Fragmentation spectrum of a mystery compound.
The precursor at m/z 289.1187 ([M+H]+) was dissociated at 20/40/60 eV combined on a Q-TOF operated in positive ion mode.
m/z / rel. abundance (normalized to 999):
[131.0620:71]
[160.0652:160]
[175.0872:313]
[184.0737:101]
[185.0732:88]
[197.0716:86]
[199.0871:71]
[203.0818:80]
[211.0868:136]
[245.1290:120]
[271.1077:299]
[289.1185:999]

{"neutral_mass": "288.1110", "precursor_ion": "C15H17N2O4+", "neutral_losses": "H2O (water) to 271.1077, CO2 (carbon dioxide) to 245.1290", "formula": "C15H16N2O4", "rdbe": "9", "groups": "carboxylic acid, methoxy, benzene ring, pyrazole", "smiles": "COc1ccccc1-n1nccc1C1OCCC1C(=O)O"}
